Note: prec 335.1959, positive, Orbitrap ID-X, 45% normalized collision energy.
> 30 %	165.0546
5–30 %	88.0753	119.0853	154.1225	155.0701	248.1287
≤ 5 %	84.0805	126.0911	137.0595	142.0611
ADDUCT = [M+H]+
NEUTRAL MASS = 334.1893
FORMULA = C18H26N2O4
SMILES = COc1cc(OC)cc(C(=O)NCC2(N3CCOCC3)CCC2)c1
